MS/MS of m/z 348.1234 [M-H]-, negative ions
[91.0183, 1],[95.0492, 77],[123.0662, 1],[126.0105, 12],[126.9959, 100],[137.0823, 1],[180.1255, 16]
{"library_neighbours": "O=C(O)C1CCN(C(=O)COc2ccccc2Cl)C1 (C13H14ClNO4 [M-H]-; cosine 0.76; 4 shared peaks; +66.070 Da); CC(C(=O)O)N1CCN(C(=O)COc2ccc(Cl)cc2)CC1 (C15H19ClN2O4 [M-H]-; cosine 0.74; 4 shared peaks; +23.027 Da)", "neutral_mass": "349.1306", "formula": "C16H20ClN5O2", "smiles": "Cc1nc(CN2CCN(C(=O)COc3ccc(Cl)cc3)CC2)n[nH]1", "instrument": "Bruker timsTOF Pro 2", "collision_energy": "60 eV", "ccs": "182.6"}
